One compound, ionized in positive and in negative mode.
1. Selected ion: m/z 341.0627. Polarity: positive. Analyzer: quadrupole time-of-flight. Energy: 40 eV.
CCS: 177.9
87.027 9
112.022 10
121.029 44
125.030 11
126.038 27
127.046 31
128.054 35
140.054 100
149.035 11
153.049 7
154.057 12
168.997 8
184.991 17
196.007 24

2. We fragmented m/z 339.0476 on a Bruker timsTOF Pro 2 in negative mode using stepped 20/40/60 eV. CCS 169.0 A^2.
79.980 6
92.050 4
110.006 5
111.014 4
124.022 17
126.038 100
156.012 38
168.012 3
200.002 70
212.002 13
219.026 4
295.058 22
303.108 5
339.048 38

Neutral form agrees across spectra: 340.0554 from 341.0627 as [M+H]+; 340.0549 from 339.0476 as [M-H]-.
{"formula": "C14H16N2O4S2", "fragments": "from the [M+H]+ precursor, 140.054 C7H10NS+, 128.054 C6H10NS+, 127.046 C6H9NS+, 126.038 C6H8NS+, 121.029 C7H5O2+", "smiles": "CCc1cnc(CCNS(=O)(=O)c2cccc(C(=O)O)c2)s1"}
